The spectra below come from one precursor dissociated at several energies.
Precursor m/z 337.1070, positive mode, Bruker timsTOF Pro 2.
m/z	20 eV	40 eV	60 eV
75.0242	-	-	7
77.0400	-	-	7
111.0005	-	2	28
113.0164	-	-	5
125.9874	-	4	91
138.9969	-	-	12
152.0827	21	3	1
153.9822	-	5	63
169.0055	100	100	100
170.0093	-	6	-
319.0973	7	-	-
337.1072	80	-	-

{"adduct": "[M+H]+", "fragments": "169.0055 C8H6ClO2+, 152.0827 C7H10N3O+, 111.0005 C6H4Cl+", "formula": "C15H17ClN4O3", "smiles": "COc1cccc(Cl)c1C(=O)NCC1CCC(c2ncn[nH]2)O1", "name": "2-chloro-6-methoxy-N-{[(2R,5S)-5-(1H-1,2,4-triazol-5-yl)oxolan-2-yl]methyl}benzamide"}
